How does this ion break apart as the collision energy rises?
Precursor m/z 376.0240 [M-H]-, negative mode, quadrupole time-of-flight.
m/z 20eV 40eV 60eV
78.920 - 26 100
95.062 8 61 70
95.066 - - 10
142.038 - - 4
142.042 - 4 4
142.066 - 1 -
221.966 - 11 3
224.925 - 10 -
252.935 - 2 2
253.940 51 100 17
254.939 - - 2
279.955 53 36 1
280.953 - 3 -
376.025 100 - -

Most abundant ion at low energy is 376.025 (C15H15BrN5S-); at high energy it is 78.920 (Br-).
FRAGMENTS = 279.955 C10H7BrN3S-; 253.940 C8H5BrN3S-; 95.062 C5H7N2-; 78.920 Br-
FORMULA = C15H16BrN5S
SMILES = Cc1cc(C)n(CCSc2nnc(-c3ccccc3Br)[nH]2)n1
